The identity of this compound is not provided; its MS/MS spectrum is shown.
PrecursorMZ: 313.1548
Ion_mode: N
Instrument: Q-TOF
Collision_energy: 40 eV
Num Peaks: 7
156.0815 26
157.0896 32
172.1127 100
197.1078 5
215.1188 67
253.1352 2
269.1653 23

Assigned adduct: [M-H]-. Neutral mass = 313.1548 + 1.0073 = 314.1621 Da.
10 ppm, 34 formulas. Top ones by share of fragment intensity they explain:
C12H23N6O2P +0.2 ppm, 100%
C8H20F2N8O3 -1.8 ppm, 100%
C11H19FN8O2 +1.8 ppm, 100%
C18H22N2O3 -3.1 ppm, 100%
Coverage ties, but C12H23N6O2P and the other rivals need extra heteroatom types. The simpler C18H22N2O3 is right (-3.1 ppm; RDBE 9).
Which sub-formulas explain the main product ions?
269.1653 C17H21N2O-, loss of carbon dioxide (CO2)
215.1188 C13H15N2O-, loss of C5H6O2
197.1078 C13H13N2-, loss of C5H8O3
172.1127 C12H14N-, loss of C6H7NO3
157.0896 C11H11N-, loss of C7H10NO3
156.0815 C11H10N-, loss of C7H11NO3
Assign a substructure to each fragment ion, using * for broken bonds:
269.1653 *C1CCN(C(=O)c2cc3ccc(C(C)(C)C)cc3[nH]2)C1
215.1188 *N(*)C(=O)c1cc2ccc(C(C)(C)C)cc2[nH]1
172.1127 *c1cc2ccc(C(C)(C)C)cc2[nH]1
Solution: 1-(6-tert-butyl-1H-indole-2-carbonyl)pyrrolidine-3-carboxylic acid (C18H22N2O3), SMILES CC(C)(C)c1ccc2cc(C(=O)N3CCC(C(=O)O)C3)[nH]c2c1.
